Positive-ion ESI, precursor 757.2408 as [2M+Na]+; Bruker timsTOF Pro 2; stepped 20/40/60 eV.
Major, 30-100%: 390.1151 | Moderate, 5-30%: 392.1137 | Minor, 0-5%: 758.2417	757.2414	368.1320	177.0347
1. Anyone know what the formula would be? C18H22FNO4S
2. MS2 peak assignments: 177.0347 C10H6FO2+
3. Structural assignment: Cc1c(C(=O)N(CC(C)C)C2CCS(=O)(=O)C2)oc2ccc(F)cc12
